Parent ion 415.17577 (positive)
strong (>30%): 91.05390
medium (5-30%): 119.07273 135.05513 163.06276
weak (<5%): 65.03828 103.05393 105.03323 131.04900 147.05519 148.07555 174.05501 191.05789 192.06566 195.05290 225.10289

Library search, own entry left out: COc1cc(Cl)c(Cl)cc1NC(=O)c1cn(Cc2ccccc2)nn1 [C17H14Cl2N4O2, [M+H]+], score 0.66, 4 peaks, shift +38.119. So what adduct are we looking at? [M+H]+. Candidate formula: C24H22N4O3. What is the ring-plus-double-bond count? 16. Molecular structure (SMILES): CC(NC(=O)OCc1ccccc1)c1ccc(C(=O)Nc2ccnc3[nH]ccc23)cc1. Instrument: Orbitrap ID-X. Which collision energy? NCE 60.
